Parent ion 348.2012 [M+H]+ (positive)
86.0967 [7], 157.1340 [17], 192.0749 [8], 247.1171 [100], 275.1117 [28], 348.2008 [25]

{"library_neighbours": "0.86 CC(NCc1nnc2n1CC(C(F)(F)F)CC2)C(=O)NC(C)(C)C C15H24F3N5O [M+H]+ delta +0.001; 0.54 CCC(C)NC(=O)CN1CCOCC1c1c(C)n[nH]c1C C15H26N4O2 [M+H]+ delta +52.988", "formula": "C15H24F3N5O", "precursor_ion": "C15H25F3N5O+", "neutral_losses": "C4H11N (diethylamine) to 275.1117", "rdbe": "5", "smiles": "CCN(CC)C(=O)C(C)NCc1nnc2n1CC(C(F)(F)F)CC2", "instrument": "Bruker timsTOF Pro 2", "collision_energy": "20 eV", "ccs": "179.0"}
